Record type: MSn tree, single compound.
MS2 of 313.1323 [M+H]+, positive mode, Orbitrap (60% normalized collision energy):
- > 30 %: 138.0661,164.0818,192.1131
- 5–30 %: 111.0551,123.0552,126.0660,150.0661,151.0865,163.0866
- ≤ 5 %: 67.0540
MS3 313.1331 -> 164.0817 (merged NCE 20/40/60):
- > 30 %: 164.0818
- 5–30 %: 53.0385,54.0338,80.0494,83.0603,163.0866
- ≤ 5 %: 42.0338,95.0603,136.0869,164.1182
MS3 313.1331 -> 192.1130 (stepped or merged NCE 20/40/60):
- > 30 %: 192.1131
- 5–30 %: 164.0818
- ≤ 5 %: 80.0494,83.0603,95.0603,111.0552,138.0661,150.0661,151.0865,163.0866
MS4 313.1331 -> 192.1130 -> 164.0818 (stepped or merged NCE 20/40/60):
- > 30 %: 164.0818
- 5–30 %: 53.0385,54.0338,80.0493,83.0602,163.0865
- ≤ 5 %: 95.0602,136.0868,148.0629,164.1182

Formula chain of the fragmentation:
C13H21N4O3S+ -(C5H11NO2S)-> C8H10N3O+
C13H21N4O3S+ -(C3H7NO2S)-> C10H14N3O+ -(C2H4)-> C8H10N3O+
{"formula": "C13H20N4O3S", "smiles": "Cn1ccnc(N2CCCC(NS(=O)(=O)C3CC3)C2)c1=O"}
